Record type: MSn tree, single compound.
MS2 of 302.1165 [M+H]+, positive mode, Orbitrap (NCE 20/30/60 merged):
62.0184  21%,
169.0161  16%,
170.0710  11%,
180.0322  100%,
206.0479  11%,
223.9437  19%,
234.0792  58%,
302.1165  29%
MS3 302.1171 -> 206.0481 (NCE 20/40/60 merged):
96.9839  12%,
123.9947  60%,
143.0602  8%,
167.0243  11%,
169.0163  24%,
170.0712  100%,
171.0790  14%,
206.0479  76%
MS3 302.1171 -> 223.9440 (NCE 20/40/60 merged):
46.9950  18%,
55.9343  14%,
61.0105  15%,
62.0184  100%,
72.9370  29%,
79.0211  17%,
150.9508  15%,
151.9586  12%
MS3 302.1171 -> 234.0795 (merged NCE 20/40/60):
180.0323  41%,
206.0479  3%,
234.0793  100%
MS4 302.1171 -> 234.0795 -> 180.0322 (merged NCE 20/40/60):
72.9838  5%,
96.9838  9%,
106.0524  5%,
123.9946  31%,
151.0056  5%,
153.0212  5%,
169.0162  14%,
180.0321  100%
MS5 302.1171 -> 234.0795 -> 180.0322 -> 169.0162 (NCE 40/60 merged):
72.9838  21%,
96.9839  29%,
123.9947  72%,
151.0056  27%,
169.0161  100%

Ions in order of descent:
C15H17ClN5+ -(C5H8N2)-> C10H9ClN3+
C15H17ClN5+ -(C3H4N2)-> C12H13ClN3+ -(C4H6)-> C8H7ClN3+
Formula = C15H16ClN5
Smiles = Cc1nc(N2CCC(n3ccnc3)CC2)c(Cl)cc1C#N
